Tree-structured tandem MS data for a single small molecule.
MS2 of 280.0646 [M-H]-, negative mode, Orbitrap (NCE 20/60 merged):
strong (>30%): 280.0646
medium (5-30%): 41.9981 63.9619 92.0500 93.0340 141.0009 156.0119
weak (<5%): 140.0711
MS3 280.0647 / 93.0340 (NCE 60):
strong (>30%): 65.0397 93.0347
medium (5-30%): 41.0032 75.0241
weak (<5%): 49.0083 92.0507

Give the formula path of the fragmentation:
C13H14NO4S-, minus C7H9NO3S gives C6H5O-
FORMULA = C13H15NO4S
SMILES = O=C(NS(=O)(=O)c1ccccc1)C1CC2CCC1O2
